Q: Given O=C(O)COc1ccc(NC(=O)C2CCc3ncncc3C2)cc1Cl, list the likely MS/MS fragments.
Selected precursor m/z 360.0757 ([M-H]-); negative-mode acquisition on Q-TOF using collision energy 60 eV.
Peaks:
167.9858:100[C7H3ClNO2-] 140.9981:48 132.0087:8[C7H2NO2-] 168.9829:5 146.0487:4 302.0704:4[C15H13ClN3O2-] 89.0030:3[C6HO-] 126.9971:3[C6H4ClO-]
CCS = 198.1
